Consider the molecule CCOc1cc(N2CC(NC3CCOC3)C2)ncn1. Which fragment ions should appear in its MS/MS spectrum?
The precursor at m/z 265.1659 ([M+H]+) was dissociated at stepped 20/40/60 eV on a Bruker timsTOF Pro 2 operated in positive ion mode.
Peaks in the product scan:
+++ (>30%): 124.0511 [C5H6N3O+] / 265.1667 [C13H21N4O2+]. ++ (5-30%): 79.0300 [C4H3N2+] / 150.0670 [C7H8N3O+] / 152.0825 [C7H10N3O+] / 178.0981 [C9H12N3O+] / 237.1353 [C11H17N4O2+]. + (<5%): 68.0142 [C3H2NO+] / 107.0608 [C6H7N2+] / 123.0561 [C6H7N2O+] / 126.0921 [C7H12NO+] / 138.0669 [C6H8N3O+].
